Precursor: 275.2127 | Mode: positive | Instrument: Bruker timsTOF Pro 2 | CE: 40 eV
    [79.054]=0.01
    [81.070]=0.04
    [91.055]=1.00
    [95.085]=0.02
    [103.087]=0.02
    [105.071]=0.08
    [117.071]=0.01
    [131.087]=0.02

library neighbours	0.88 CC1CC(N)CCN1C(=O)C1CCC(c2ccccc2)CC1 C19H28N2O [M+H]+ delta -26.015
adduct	[M+H]+
formula	C17H26N2O
fragments	105.071 C8H9+, 91.055 C7H7+, 81.070 C6H9+
diagnostic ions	91.055 = benzyl/tropylium
rdbe	6
smiles	CN(C)CC(=O)NC1CCCCC1Cc1ccccc1
name	N-(2-benzylcyclohexyl)-2-(dimethylamino)acetamide
